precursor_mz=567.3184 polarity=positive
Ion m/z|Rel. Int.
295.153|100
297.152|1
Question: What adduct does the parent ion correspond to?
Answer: [2M+Na]+
Question: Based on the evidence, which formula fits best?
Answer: C15H20N4O
Question: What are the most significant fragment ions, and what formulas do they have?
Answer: 295.153 C15H20N4NaO+
Question: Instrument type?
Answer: Bruker timsTOF Pro 2
Question: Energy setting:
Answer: 20 eV
Question: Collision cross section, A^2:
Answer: 247.1
